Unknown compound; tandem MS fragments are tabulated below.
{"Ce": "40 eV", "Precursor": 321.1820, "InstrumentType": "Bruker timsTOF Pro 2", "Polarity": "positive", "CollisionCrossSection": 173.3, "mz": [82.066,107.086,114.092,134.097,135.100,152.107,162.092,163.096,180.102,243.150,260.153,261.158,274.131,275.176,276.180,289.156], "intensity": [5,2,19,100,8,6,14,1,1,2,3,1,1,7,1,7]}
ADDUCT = [M+H]+
FORMULA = C17H24N2O4
NAME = 1-(5-tert-butylpyridine-2-carbonyl)-2-(methoxymethyl)pyrrolidine-2-carboxylic acid
SMILES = COCC1(C(=O)O)CCCN1C(=O)c1ccc(C(C)(C)C)cn1
